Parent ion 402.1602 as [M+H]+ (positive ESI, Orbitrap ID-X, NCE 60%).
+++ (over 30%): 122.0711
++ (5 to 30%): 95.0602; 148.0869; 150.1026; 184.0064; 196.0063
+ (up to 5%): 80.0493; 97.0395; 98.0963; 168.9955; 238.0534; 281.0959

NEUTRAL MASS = 401.1522
PRECURSOR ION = C19H24N5O3S+
FORMULA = C19H23N5O3S
RDBE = 11
NAME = Ipsapirone
SMILES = O=S1(=O)c2ccccc2C(=O)N1CCCCN1CCN(c2ncccn2)CC1
